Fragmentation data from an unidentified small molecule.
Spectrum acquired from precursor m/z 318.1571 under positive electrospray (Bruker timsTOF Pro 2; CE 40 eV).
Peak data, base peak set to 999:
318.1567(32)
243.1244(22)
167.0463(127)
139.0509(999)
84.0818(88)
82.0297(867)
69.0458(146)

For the [M+H]+ case the neutral comes to 318.1571 - 1.0073 = 317.1498 Da.
Mass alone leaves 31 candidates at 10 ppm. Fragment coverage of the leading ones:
C12H20FN5O4 -0.3 ppm, 100%
C13H24N3O4P -2.0 ppm, 100%
C14H24ClN3O3 -2.5 ppm, 100%
C15H19N5O3 +3.3 ppm, 100%
C9H20N9O2P +6.5 ppm, 100%
Tied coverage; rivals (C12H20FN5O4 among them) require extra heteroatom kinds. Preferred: C15H19N5O3, +3.3 ppm, RDBE 9.
Given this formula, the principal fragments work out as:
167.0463 C7H7N2O3+, loss of C8H13N3
139.0509 C6H7N2O2+, loss of C9H13N3O
84.0818 C5H10N+, loss of C10H10N4O3
82.0297 C4H4NO+, loss of C11H16N4O2
69.0458 C3H5N2+, loss of C12H15N3O3
Rough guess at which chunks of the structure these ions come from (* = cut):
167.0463 *C(=O)Cn1ccc(=O)n(C)c1=O
139.0509 *Cn1ccc(=O)n(C)c1=O
84.0818 *NC1CCCC1*
69.0458 *n1ccnc1
Formula C15H19N5O3 - structure O=c1n(CC(=O)NC2CCCC2n2ccnc2)ccc(=O)n1C.
